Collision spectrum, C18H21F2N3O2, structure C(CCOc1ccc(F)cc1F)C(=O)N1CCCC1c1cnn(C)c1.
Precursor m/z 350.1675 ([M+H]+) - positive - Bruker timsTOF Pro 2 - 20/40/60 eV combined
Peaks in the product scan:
70.0667 <34>
94.0659 <10>
95.0622 <13>
133.0768 <8>
135.0926 <100>
143.0312 <8>
152.1191 <39>
157.0469 <8>
199.0576 <18>
220.1450 <18>
268.1154 <12>
350.1687 <88>
